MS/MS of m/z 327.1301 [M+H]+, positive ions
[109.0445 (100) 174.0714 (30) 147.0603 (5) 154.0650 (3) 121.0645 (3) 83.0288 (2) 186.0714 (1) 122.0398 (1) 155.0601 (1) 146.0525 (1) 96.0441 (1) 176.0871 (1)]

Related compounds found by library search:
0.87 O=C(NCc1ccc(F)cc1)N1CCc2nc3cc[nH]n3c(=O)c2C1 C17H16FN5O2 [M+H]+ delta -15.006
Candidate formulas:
C9H14F4N8O (+0.5 ppm), C19H16F2N2O (-0.8 ppm), C14H16F6N2 (+3.2 ppm), C14H19FN4O2S (+4.7 ppm); 28 CHNOPSFCl formulas within 5 ppm
What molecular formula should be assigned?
C19H16F2N2O
Determine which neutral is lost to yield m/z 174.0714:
C8H8FNO
Indicative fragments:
109.0445 = fluorobenzyl
Which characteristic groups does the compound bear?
amide, benzene ring, aryl fluoride
Report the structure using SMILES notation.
O=C(Cc1cccn1-c1ccc(F)cc1)NCc1ccc(F)cc1
What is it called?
2-[1-(4-FLUOROPHENYL)-1H-PYRROL-2-YL]-N-[(4-FLUOROPHENYL)METHYL]ACETAMIDE
Which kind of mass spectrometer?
Orbitrap ID-X
Energy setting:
NCE 60
